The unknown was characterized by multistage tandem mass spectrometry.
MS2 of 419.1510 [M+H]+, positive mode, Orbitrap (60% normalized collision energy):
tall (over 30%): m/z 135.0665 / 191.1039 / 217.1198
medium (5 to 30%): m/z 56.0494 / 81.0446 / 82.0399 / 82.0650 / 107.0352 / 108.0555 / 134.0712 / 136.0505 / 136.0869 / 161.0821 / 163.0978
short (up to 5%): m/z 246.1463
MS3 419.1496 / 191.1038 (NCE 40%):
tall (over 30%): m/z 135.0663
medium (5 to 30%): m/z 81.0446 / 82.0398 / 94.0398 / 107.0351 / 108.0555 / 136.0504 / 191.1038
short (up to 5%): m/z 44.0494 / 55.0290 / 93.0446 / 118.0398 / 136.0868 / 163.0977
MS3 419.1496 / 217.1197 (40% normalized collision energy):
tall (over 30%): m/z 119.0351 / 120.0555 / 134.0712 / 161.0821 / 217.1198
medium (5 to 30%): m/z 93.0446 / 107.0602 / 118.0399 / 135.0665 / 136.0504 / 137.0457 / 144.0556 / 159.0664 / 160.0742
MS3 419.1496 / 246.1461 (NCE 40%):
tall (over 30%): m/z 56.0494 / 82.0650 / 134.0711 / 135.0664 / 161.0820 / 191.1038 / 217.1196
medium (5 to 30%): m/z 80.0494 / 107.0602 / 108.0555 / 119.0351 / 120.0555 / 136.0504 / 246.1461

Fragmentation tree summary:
C18H21ClFN8O+, minus C10H10ClFN2O gives C8H11N6+
C18H21ClFN8O+, minus C8H8ClFN2O gives C10H13N6+
C18H21ClFN8O+, minus C7H5ClFNO gives C11H16N7+
{"formula": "C18H20ClFN8O", "smiles": "CCn1nnc2c(N3CCN(CC(=O)Nc4ccc(F)c(Cl)c4)CC3)ncnc21"}
